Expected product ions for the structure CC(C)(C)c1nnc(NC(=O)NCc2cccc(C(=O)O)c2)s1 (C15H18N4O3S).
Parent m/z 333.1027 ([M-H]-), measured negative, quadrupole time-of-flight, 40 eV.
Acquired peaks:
+++ (30-100%) | 106.066 [C7H8N-],150.056 [C8H8NO2-],156.060 [C6H10N3S-]
++ (5-30%) | 72.987,132.045 [C8H6NO-],176.034 [C9H6NO3-]
+ (0-5%) | 81.045,120.046 [C7H6NO-],122.071
CCS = 177.9
